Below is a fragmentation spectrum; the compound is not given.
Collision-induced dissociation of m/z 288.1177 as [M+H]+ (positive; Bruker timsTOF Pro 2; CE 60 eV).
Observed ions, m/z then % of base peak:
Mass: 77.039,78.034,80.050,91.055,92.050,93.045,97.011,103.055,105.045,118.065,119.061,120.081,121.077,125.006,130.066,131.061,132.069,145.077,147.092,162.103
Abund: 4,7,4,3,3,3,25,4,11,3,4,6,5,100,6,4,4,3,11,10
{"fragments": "125.006 C6H5OS+, 105.045 C6H5N2+, 97.011 C5H5S+", "formula": "C15H17N3OS", "smiles": "Cc1ccsc1C(=O)Nc1ccc(N2CCCC2)cn1"}
